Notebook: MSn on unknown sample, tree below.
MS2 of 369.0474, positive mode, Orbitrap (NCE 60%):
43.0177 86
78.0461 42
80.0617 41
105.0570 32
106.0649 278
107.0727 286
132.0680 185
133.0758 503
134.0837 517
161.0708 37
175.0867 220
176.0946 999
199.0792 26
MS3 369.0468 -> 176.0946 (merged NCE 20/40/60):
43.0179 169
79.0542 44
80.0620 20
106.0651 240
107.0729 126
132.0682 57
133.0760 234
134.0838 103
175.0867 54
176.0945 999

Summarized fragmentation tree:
C16H15ClFN2O3S+ -(C6H3ClFO2S)-> C10H12N2O+
{"adduct": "[M+H]+", "formula": "C16H14ClFN2O3S", "smiles": "CC(=O)N1Cc2ccc(NS(=O)(=O)c3cc(F)cc(Cl)c3)cc2C1"}
